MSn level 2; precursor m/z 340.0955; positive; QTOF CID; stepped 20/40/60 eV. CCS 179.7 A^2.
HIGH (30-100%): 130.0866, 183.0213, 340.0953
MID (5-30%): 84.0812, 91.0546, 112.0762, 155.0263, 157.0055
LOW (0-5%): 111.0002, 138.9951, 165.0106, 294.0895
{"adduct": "[M+H]+", "formula": "C16H18ClNO5", "smiles": "CC1(C(=O)O)CCN(C(=O)Cc2cc(Cl)c3c(c2)OCCO3)C1"}
